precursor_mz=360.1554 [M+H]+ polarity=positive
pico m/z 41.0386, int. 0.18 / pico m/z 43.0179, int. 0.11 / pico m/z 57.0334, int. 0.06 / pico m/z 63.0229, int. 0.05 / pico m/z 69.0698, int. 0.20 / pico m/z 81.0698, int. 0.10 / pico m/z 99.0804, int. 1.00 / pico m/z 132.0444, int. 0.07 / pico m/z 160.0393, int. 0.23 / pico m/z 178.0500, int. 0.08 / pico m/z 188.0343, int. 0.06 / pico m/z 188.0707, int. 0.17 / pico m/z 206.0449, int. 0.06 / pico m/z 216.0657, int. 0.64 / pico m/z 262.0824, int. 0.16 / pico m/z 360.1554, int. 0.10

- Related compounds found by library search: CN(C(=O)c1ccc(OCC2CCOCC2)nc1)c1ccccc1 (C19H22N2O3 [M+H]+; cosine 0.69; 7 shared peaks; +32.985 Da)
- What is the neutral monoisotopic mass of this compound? 359.1481
- State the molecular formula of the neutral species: C18H21N3O5
- Count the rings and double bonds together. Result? 10
- Output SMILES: Cc1c(C(=O)OCC2CCOCC2)nnn1-c1ccc2c(c1)OCCO2
- Which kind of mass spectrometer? Orbitrap ID-X, MSn scans merged into one pseudo-MS2
- Energy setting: stepped or merged NCE 20/30/40/60
